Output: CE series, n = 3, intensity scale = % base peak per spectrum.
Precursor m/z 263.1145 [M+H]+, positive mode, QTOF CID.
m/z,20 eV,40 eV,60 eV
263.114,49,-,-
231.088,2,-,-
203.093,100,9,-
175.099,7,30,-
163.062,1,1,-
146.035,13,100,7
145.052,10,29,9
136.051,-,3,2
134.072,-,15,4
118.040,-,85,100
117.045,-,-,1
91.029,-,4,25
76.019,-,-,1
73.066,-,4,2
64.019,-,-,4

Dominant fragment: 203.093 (C10H11N4O+) at low energy, 118.040 (C6H4N3+) at high energy.
fragments: 203.093 C10H11N4O+, 175.099 C9H11N4+, 146.035 C7H4N3O+, 145.052 C7H5N4+, 118.040 C6H4N3+
formula: C12H14N4O3
smiles: COC(=O)C(C)(C)NC(=O)c1ccnc2[nH]cnc12
